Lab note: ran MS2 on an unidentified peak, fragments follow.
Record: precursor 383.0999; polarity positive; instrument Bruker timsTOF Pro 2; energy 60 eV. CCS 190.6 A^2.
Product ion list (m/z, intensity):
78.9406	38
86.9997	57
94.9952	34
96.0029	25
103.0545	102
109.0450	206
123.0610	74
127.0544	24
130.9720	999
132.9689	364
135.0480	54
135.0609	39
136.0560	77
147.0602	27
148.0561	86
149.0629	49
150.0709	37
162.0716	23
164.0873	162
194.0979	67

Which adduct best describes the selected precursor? [M+H]+. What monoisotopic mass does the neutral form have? 382.0918. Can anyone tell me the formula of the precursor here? C18H21ClFN2O2S+. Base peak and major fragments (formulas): 194.0979 C11H13FNO+, 164.0873 C10H11FN+, 148.0561 C9H7FN+, 136.0560 C8H7FN+, 130.9720 C5H4ClS+, 123.0610 C8H8F+, 109.0450 C7H6F+, 103.0545 C8H7+. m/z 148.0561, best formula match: C9H7FN+. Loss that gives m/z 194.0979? C7H8ClNOS. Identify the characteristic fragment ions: 109.0450 = fluorobenzyl. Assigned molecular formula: C18H20ClFN2O2S. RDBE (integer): 9. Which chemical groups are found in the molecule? amide; tertiary amine; benzene ring; morpholine; thiophene; aryl fluoride; aryl chloride. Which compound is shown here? N-[(5-chlorothiophen-2-yl)methyl]-2-[2-(2-fluorophenyl)morpholin-4-yl]-N-methylacetamide. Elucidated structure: CN(Cc1ccc(Cl)s1)C(=O)CN1CCOC(c2ccccc2F)C1.
